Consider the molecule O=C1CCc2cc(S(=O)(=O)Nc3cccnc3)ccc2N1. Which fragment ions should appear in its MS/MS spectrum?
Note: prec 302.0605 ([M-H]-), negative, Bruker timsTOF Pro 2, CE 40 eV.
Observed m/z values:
(91.030 14.6) = C5H3N2-|(92.038 41.2) = C5H4N2-|(93.046 100.0) = C5H5N2-|(134.024 2.8)|(144.044 3.5)|(146.061 9.6) = C9H8NO-|(155.999 8.9) = C5H4N2O2S-|(162.055 11.8)|
(208.051 3.3)|(208.087 4.1)|(210.021 3.7) = C9H8NO3S-|(210.067 5.5)|(211.087 4.8)|(234.067 5.7)|(236.084 51.2)|(238.098 45.3)|
(302.062 71.2) = C14H12N3O3S-
CCS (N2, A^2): 169.7
